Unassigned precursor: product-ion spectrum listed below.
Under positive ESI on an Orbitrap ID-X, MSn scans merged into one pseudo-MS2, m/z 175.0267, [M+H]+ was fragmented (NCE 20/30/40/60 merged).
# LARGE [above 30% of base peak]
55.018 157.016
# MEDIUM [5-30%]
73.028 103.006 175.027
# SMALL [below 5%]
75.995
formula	C6H7ClN2O2
smiles	c1c(Cl)cnn1CCC(=O)O
name	3-(4-chloro-1H-pyrazol-1-yl)propanoic acid
